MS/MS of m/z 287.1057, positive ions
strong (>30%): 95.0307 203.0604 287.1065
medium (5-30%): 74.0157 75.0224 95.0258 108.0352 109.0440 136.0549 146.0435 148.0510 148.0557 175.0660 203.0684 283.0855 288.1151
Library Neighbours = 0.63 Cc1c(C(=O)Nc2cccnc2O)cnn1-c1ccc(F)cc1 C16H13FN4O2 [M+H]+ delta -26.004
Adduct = [M+H]+
Neutral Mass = 286.0978
Formula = C13H11FN6O
Precursor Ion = C13H12FN6O+
Fragments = 203.0604 C11H8FN2O+; 175.0660 C10H8FN2+; 109.0440 C7H6F+; 95.0307 C6H4F+; 75.0224 C6H3+
Smiles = Cc1c(C(=O)Nc2nnc[nH]2)cnn1-c1ccc(F)cc1
Instrument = Bruker timsTOF Pro 2
Collision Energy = stepped 20/40/60 eV
Ccs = 251.6
